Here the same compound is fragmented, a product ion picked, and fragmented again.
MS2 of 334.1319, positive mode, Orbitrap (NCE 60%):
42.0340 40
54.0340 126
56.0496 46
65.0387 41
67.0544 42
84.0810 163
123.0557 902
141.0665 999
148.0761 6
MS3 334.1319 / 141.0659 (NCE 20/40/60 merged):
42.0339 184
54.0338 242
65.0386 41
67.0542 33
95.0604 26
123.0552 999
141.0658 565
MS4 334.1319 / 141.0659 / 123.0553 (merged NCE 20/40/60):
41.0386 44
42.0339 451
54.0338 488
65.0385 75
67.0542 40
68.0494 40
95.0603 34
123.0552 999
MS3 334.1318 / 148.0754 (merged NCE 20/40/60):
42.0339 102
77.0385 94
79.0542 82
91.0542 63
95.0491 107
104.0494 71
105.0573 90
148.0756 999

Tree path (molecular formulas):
C17H21ClN3O2+, minus C8H11ClN2O gives C9H10NO+
1. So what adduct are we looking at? [M+H]+
2. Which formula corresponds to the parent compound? C17H20ClN3O2
3. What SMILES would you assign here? Cc1[nH]nc(C(=O)N2CCC(Oc3ccccc3Cl)CC2)c1C
